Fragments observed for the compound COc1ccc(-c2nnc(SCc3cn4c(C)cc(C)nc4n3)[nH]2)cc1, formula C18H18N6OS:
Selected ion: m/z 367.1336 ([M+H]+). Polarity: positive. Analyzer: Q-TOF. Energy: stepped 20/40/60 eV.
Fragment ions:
strong (>30%): 160.0872 [C9H10N3+] 161.0947 192.0594 [C9H10N3S+] 367.1344 [C18H19N6OS+]
medium (5-30%): 107.0608 134.0717 [C7H8N3+] 148.0873 [C8H10N3+]
weak (<5%): 119.0608
Ion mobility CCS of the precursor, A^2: 188.9
